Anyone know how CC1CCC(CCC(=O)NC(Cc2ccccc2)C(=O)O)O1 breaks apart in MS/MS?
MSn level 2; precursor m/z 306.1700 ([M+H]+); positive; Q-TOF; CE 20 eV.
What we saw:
306.1706:291[C17H24NO4+] 288.1598:70[C17H22NO3+] 260.1656:37[C16H22NO2+] 242.1550:31[C16H20NO+] 166.0872:217[C9H12NO2+] 141.0920:999[C8H13O2+] 123.0817:832[C8H11O+] 120.0817:87[C8H10N+] 99.0810:27[C6H11O+] 95.0864:223[C7H11+] 81.0706:199[C6H9+]
